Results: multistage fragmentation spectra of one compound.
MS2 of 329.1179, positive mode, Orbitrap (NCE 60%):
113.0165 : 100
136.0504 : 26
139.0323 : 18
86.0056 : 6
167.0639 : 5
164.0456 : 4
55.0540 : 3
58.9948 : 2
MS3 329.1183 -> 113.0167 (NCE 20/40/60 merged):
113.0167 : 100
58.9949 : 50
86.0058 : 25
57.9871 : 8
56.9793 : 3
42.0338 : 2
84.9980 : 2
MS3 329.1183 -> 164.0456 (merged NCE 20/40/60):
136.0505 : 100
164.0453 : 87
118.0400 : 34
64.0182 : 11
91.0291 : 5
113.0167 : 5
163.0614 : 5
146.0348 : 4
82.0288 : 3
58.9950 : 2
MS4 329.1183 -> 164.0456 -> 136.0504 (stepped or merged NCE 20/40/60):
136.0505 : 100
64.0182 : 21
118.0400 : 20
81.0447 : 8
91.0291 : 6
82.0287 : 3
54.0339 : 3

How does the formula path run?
C15H17N6OS+ -(C11H12N4O)-> C4H5N2S+
Question: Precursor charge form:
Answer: [M+H]+
Question: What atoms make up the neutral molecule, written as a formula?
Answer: C15H16N6OS
Question: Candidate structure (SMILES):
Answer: O=C(NC1CCN(c2nccs2)CC1)c1ccc2[nH]cnc2n1
